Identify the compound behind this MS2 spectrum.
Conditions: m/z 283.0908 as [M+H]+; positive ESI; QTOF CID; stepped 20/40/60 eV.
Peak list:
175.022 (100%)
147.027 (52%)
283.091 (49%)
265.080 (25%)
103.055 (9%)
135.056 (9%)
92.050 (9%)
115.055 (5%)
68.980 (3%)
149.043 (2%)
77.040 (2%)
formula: C16H14N2OS
smiles: Cc1ccnc(NC(=O)c2sc3ccccc3c2C)c1
